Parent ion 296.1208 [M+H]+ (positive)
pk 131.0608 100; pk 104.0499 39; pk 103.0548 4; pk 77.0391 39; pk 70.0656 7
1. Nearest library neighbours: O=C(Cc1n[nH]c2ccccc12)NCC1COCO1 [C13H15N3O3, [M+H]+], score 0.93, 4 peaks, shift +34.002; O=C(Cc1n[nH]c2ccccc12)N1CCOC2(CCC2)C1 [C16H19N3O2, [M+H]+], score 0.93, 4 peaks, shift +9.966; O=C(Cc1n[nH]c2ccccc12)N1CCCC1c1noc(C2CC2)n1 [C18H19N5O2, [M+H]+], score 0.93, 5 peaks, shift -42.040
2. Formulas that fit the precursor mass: C14H15F2N3O2 (+1.0 ppm), C17H17N3S (-2.7 ppm), C9H16ClF2N7 (+3.9 ppm); 28 CHNOPSFCl formulas within 10 ppm
3. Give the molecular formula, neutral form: C14H15F2N3O2
4. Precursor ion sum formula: C14H16F2N3O2+
5. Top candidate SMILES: O=C(Cc1n[nH]c2ccccc12)N1CCC(OC(F)F)C1
6. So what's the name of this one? 1-[(3S)-3-(difluoromethoxy)pyrrolidin-1-yl]-2-(1H-indazol-3-yl)ethan-1-one
7. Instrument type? Bruker timsTOF Pro 2
8. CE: 60 eV
9. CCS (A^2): 166.7
